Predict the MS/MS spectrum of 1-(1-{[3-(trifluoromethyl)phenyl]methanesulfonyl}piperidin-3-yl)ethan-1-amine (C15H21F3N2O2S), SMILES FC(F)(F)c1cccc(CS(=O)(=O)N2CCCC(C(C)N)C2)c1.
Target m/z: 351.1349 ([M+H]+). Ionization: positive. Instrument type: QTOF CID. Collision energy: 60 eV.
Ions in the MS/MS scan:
INTENSE, above 30% of base peak: 159.0422 [C8H6F3+], 109.0451 [C7H6F+]. MODERATE, 5-30%: 139.0354 [C8H5F2+], 119.0295 [C8H4F+].
